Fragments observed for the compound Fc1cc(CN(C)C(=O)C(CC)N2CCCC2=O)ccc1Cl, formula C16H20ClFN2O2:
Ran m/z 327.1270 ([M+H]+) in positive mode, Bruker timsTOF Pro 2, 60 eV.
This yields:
**high** 126.0918
**mid** 69.0340 98.0966 98.0595 143.0061
**low** 70.0647 96.0824 108.0820
Collision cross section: 175.3
